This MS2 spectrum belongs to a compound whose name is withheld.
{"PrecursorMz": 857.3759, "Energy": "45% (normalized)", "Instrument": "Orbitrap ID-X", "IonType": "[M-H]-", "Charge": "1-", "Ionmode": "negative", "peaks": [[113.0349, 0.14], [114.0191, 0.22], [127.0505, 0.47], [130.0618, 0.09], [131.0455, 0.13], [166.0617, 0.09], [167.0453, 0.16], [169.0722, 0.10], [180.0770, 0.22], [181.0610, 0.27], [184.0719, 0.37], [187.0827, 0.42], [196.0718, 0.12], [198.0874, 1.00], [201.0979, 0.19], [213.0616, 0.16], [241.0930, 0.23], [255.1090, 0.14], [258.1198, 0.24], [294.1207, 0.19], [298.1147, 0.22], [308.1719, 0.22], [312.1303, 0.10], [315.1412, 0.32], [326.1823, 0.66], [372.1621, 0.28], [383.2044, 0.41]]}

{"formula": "C33H54N12O15", "name": "Nonathymulin", "smiles": "CC(NC(=O)C1CCC(=O)N1)C(=O)NC(CCCCN)C(=O)NC(CO)C(=O)NC(CCC(N)=O)C(=O)NCC(=O)NCC(=O)NC(CO)C(=O)NC(CC(N)=O)C(=O)O"}
